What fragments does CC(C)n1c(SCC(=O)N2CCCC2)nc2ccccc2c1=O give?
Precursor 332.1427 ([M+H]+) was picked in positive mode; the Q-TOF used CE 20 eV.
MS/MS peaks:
strong (>30%): 261.070 219.023
medium (5-30%): 332.143 263.067
weak (<5%): 290.096 221.019 72.081
